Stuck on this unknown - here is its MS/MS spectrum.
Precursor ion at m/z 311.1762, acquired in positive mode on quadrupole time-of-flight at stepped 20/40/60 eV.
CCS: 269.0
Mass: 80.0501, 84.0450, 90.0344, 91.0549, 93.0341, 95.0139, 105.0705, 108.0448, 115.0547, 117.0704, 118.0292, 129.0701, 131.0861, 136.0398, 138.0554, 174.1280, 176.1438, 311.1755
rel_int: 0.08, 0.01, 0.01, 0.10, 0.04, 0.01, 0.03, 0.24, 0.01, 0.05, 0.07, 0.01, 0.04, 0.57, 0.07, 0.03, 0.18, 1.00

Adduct [M+H]+ -> M = 311.1762 - 1.0073 = 310.1689 Da
10 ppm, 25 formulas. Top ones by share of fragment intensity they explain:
C16H23FN2O3 -1.1 ppm, 100%
C19H22N2O2 +2.6 ppm, 99%
C14H23ClN6 +5.3 ppm, 58%
C16H26N2O2S -8.3 ppm, 99%
Tied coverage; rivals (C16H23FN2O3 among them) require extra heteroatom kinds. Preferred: C19H22N2O2, +2.6 ppm, RDBE 10.
Here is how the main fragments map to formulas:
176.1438 C12H18N+, loss of C7H5NO2
136.0398 C7H6NO2+, loss of C12H17N
108.0448 C6H6NO+, loss of C13H17NO
91.0549 C7H7+, loss of C12H16N2O2; benzyl/tropylium
80.0501 C5H6N+, loss of C14H17NO2
We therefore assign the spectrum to Cc1nc(O)ccc1C(=O)N1CCCC(c2ccccc2)CC1, a compound of formula C19H22N2O2.
Chiral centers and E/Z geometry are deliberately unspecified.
